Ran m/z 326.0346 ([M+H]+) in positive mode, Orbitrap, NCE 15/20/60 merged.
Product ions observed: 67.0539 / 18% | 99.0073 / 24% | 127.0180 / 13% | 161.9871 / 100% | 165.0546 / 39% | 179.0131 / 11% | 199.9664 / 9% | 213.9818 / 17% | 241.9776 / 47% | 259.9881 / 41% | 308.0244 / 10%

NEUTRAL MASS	325.0272
PRECURSOR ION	C15H14Cl2NO3+
FRAGMENTS	259.9881 C10H8Cl2NO3+, 241.9776 C10H6Cl2NO2+, 213.9818 C9H6Cl2NO+, 165.0546 C9H9O3+, 161.9871 C6H6Cl2N+, 127.0180 C9H3O+, 99.0073 C4H3O3+, 67.0539 C5H7+
FORMULA	C15H13Cl2NO3
SMILES	O=C(O)C1C2C=CC(C2)C1C(=O)Nc1ccc(Cl)c(Cl)c1
